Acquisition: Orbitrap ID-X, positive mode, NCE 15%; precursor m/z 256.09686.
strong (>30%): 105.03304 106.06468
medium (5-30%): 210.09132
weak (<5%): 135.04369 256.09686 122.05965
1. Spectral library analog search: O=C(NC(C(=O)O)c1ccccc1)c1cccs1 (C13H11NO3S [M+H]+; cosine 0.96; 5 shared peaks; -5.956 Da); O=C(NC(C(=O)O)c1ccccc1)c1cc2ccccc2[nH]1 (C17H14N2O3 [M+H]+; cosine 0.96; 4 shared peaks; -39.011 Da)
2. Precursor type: [M+H]+
3. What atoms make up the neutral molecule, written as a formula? C15H13NO3
4. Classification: Benzenoids > Benzene and substituted derivatives > Benzoic acids and derivatives
5. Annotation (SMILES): O=C(NC(C(=O)O)c1ccccc1)c1ccccc1
